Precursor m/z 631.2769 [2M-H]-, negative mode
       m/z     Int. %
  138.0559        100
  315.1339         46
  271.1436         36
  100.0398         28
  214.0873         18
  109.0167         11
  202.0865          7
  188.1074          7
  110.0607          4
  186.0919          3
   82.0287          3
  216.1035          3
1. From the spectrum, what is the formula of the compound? C17H20N2O4
2. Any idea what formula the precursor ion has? C34H39N4O8-
3. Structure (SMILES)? Cc1ccc(CN2CC(C(=O)NC3(C(=O)O)CC3)CC2=O)cc1
4. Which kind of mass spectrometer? Bruker timsTOF Pro 2
5. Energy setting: 60 eV
6. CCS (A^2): 238.6
